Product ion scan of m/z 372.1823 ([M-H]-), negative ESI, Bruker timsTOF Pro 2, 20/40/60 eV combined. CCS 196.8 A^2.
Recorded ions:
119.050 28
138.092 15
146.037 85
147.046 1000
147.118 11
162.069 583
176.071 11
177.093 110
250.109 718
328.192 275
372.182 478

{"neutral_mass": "373.1889", "precursor_ion": "C21H26NO5-", "fragments": "328.192 C20H26NO3-; 250.109 C13H16NO4-; 177.093 C11H13O2-; 162.069 C10H10O2-; 147.046 C9H7O2-; 146.037 C9H6O2-", "neutral_losses": "CO2 (carbon dioxide) to 328.192", "formula": "C21H27NO5", "rdbe": "9", "groups": "carboxylic acid; amide; methoxy; benzene ring", "smiles": "COc1cc2c(cc1OC)C(CC(=O)O)N(C(=O)CC1C=CCCC1)CC2", "name": "2-{2-[2-(cyclohex-2-en-1-yl)acetyl]-6,7-dimethoxy-1,2,3,4-tetrahydroisoquinolin-1-yl}acetic acid"}
